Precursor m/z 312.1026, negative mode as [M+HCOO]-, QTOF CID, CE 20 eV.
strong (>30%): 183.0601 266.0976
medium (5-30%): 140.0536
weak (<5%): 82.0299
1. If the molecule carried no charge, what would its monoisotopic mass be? 267.1041
2. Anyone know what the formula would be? C12H17N3O2S
3. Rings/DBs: 6
4. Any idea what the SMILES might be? CCc1ccc(CNC(=O)NC2CNC(=O)C2)s1
